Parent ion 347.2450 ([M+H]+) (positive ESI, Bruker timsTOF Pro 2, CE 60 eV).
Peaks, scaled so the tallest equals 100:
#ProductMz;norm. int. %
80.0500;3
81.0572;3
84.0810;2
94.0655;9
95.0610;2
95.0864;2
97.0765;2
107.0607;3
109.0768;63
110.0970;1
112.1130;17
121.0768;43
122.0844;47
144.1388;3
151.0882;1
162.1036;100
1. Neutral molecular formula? C19H30N4O2
2. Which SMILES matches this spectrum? COCC1CCCCN(C(=O)CCc2c(C)nn(CCC#N)c2C)C1
